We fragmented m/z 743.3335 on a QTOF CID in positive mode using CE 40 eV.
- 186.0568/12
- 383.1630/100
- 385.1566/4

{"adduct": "[2M+Na]+", "neutral_mass": "360.1719", "formula": "C16H28N2O5S", "smiles": "CC(NC(=O)NCC1CCCCS1(=O)=O)C1CC(C(=O)O)C1(C)C"}
